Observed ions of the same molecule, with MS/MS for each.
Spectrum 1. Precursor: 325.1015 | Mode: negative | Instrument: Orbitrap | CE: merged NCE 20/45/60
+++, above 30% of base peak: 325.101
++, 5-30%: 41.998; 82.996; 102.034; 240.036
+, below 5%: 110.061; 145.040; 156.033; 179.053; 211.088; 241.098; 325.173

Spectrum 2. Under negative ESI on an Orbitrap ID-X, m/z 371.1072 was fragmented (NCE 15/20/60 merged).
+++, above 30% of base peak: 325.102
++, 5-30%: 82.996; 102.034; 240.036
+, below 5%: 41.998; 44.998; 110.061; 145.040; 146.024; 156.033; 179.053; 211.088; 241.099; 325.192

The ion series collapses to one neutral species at 326.1088 from 325.1015 as [M-H]-; 326.1090 from 371.1072 as [M+HCOO]-.
formula: C18H18N2O2S
fragments: from the [M-H]- precursor, 241.098 C14H13N2O2-, 240.036 C13H8N2OS-, 102.034 C7H4N-, 82.996 C4H3S-, 41.998 CNO-
smiles: N#Cc1cccc(C(=O)NC(c2cccs2)C2CCOCC2)c1
name: 3-cyano-N-[(oxan-4-yl)(thiophen-2-yl)methyl]benzamide
